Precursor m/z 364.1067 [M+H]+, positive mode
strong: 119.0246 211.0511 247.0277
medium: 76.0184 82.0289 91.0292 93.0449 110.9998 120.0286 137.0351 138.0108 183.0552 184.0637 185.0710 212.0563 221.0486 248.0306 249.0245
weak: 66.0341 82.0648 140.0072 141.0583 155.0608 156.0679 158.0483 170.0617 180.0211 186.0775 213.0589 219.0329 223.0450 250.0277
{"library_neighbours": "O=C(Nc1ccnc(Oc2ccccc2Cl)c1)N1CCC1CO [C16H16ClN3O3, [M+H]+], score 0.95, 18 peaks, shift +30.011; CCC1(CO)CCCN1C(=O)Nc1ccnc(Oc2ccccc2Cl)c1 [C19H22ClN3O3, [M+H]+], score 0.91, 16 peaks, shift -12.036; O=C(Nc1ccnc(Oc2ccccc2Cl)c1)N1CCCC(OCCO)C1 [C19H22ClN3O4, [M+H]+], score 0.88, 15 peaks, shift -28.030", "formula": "C17H18ClN3O4", "smiles": "C1C(O)CC(CO)N1C(=O)Nc1ccnc(Oc2ccccc2Cl)c1", "instrument": "Bruker timsTOF Pro 2", "collision_energy": "60 eV", "ccs": "184.1"}
